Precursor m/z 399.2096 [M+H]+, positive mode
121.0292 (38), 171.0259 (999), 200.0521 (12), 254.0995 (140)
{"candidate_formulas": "C20H28F2N2O4 (+1.5 ppm), C23H27F5 (-2.4 ppm), C12H30N8O5S (-9.2 ppm), C21H27ClN6 (+9.4 ppm); 82 CHNOPSFCl formulas within 10 ppm", "formula": "C20H28F2N2O4", "fragments": "254.0995 C13H14F2NO2+; 171.0259 C8H5F2O2+", "smiles": "CN(CC(=O)OC(C)(C)C)C1CCN(C(=O)c2ccc(OC(F)F)cc2)CC1", "instrument": "Bruker timsTOF Pro 2", "collision_energy": "40 eV", "ccs": "203.4"}
